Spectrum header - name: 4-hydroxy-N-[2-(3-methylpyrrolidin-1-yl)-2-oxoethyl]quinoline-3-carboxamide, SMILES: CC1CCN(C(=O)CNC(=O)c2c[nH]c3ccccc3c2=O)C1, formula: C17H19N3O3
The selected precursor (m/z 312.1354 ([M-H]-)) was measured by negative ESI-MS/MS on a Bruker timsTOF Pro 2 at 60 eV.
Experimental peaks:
115.0422	32
128.0501	21	C9H6N-
143.0376	48	C9H5NO-
144.0452	100	C9H6NO-
153.0462	3	C10H5N2-
169.0408	56	C10H5N2O-
182.0488	6	C11H6N2O-
183.0566	3	C11H7N2O-
199.0529	4	C11H7N2O2-
